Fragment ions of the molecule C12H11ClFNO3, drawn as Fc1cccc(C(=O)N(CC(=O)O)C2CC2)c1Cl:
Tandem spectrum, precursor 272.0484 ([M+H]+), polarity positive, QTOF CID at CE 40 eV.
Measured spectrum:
{"ions": [[108.9847,58],[128.9907,617,"C6H3ClF+"],[156.9854,1000,"C7H3ClFO+"]]}
CCS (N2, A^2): 150.5
